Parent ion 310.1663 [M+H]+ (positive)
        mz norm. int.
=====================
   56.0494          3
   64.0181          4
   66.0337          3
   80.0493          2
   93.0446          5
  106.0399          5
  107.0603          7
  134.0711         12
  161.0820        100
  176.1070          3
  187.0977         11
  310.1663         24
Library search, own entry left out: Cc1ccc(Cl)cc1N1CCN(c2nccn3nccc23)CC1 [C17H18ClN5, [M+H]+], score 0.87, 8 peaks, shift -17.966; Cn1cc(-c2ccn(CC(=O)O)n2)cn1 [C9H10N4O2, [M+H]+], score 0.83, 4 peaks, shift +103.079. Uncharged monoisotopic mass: 309.1590. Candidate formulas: C17H19N5O (+0.2 ppm), C13H24FNO6 (+0.8 ppm), C17H27NS2 (+1.7 ppm), C14H28FNOS2 (-2.0 ppm), C16H23NO5 (+4.5 ppm); 10 CHNOPSFCl formulas within 5 ppm. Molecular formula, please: C17H19N5O. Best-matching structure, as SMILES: COc1cccc(N2CCN(c3nccn4nccc34)CC2)c1. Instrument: Orbitrap ID-X, MSn scans merged into one pseudo-MS2. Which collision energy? merged NCE 20/30/40/60.
